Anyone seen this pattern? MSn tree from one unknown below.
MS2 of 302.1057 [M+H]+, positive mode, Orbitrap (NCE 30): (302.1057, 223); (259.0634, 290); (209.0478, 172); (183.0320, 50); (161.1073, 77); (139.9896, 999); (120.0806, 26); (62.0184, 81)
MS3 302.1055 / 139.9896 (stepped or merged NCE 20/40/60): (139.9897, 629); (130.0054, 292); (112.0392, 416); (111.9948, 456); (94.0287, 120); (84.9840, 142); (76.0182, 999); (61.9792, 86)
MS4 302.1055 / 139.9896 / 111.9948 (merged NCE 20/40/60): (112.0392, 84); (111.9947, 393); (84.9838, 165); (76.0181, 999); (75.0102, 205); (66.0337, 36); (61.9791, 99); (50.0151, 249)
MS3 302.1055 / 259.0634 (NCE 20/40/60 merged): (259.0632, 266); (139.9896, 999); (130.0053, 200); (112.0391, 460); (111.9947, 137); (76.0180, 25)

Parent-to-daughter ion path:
C16H17ClN3O+, minus C10H14N2 gives C6H3ClNO+, minus CO gives C5H3ClN+
C16H17ClN3O+, minus C2H5N gives C14H12ClN2O+
1. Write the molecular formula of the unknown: C16H16ClN3O
2. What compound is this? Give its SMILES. O=C(c1cccnc1Cl)N1CCN(c2ccccc2)CC1
3. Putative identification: 1-(2-CHLORONICOTINOYL)-4-PHENYLPIPERAZINE
